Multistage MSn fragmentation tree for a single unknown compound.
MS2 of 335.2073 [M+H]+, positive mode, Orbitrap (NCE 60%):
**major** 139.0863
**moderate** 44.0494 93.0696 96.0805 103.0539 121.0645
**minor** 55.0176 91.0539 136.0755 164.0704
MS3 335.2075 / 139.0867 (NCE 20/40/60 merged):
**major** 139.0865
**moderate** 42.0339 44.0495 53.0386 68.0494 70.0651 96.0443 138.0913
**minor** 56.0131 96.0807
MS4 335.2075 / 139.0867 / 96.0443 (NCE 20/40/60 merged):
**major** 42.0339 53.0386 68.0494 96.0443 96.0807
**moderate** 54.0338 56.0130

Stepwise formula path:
C17H27N4O3+, minus C10H16N2O2 gives C7H11N2O+, minus C2H5N gives C5H6NO+
- Assigned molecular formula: C17H26N4O3
- Write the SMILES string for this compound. C1CN(CC(=O)NC)CCC1NC(=O)N1CCC(c2ccco2)C1
